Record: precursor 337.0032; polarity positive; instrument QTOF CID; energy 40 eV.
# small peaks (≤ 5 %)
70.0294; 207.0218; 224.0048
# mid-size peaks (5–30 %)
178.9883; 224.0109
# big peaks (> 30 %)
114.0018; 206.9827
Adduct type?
[M+H]+
Candidate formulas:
C15H10ClO5P (+1.4 ppm), C7H5F5N4O4S (+2.3 ppm), C12H8ClF3N2O2S (+3.6 ppm), C10H2F2N8O2S (-9.0 ppm); 117 CHNOPSFCl formulas within 10 ppm
What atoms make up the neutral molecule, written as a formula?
C12H8ClF3N2O2S
Name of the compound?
4-chloro-N-[(2-oxo-2,3-dihydro-1,3-thiazol-4-yl)methyl]-3-(trifluoromethyl)benzamide
Annotated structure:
O=C(NCc1csc(=O)[nH]1)c1ccc(Cl)c(C(F)(F)F)c1
